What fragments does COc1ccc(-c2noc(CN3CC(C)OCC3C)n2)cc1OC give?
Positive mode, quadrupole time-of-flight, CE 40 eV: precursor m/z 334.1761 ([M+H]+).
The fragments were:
{"mz": [128.1074, 110.0966, 70.0651],
 "int": [100, 7, 7],
 "ion": ["C7H14NO+", "C7H12N+", "C4H8N+"]}
Collision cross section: 186.8
